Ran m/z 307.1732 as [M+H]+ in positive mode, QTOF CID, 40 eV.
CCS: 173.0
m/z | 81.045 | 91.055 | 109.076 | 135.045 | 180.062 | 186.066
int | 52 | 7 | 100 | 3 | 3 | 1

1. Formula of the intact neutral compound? C16H20F2N4
2. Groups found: secondary amine; aniline nitrogen; benzene ring; pyrrolidine; pyrazole; aryl fluoride
3. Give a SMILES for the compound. CCn1cc(CNC2CCN(c3c(F)cccc3F)C2)cn1
